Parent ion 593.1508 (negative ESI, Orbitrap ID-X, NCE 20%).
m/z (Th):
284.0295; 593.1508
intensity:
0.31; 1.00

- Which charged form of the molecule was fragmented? [M-H]-
- Which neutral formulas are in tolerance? C27H30O15 (-0.7 ppm), C15H37Cl2FN8O7S2 (-1.2 ppm), C24H27F5N4O6S (+1.6 ppm), C20H28ClFN8O10 (-3.4 ppm), C25H23FN10O5S (+3.9 ppm); 455 CHNOPSFCl formulas within 5 ppm
- Neutral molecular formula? C27H30O15
